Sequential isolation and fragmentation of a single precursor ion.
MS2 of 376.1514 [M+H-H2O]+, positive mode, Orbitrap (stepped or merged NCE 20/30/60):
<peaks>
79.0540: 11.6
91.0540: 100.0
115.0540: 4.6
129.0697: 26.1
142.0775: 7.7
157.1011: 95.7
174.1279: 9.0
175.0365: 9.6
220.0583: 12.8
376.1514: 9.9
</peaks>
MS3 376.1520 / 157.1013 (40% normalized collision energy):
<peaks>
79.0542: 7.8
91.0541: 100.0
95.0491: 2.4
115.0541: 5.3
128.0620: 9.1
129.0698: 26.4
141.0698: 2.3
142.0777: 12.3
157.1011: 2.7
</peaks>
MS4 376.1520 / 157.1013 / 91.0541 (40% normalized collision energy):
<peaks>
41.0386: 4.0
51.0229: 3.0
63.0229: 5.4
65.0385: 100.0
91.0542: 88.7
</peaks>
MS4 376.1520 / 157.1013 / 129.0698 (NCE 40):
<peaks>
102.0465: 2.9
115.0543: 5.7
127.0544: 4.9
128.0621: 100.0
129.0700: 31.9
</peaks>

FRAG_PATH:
C21H21F3NO2+, minus C9H8F3NO2 gives C12H13+, minus C5H6 gives C7H7+
C21H21F3NO2+, minus C9H8F3NO2 gives C12H13+, minus C2H4 gives C10H9+
Molecular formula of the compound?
C21H22F3NO3
Give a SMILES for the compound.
O=C(Cc1ccc(OC(F)(F)F)cc1)NC1CCC(O)(c2ccccc2)CC1
